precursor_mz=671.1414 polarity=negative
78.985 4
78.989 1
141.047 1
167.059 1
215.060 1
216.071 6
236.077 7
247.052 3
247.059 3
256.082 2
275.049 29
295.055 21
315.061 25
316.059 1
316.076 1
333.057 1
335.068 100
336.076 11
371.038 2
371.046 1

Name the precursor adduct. [2M-H]-
Identify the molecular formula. C13H15F3N2O3S
Can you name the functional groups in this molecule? amide, aniline nitrogen, sulfonamide, benzene ring, trifluoromethyl
Propose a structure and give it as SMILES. CS(=O)(=O)N1CCc2c(NC(=O)CCC(F)(F)F)cccc21
Which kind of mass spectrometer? Bruker timsTOF Pro 2
Which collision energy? 20/40/60 eV combined
CCS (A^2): 234.3
